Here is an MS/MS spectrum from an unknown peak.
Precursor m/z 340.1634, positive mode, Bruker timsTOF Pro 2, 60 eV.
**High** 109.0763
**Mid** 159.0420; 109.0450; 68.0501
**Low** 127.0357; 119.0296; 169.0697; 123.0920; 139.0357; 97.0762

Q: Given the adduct [M+H]+, what is the neutral mass? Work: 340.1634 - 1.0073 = 339.1561 Da.
Q: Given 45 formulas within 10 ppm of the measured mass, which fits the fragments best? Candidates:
C17H20F3N3O +0.8 ppm, 100%
C12H18FN9O2 -1.8 ppm, 100%
C11H25N5O5S -4.5 ppm, 99%
C10H17F4N9 +5.4 ppm, 99%
Coverage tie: C17H20F3N3O and C12H18FN9O2. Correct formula C17H20F3N3O, mass error +0.8 ppm, RDBE 8.
Proposed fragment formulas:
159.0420 C8H6F3+, loss of C9H15N3O
109.0763 C6H9N2+, loss of C11H12F3NO
109.0450 C7H6F+, loss of C10H15F2N3O
68.0501 C4H6N+, loss of C13H15F3N2O
Substructures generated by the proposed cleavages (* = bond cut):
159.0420 *Cc1ccc(C(F)(F)F)cc1
109.0763 *Cc1c(C)n[nH]c1C
Structure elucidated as C(F)(F)(F)c1ccc(CN(C)C(=O)CCc2c(C)n[nH]c2C)cc1; its formula is C17H20F3N3O.
